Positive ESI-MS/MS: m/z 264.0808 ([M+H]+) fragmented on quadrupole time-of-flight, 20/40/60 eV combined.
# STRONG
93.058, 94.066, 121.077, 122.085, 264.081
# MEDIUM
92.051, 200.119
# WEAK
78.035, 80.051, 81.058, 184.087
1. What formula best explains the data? C12H13N3O2S
2. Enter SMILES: Cc1cccc(N(C)S(=O)(=O)c2cccnc2)n1
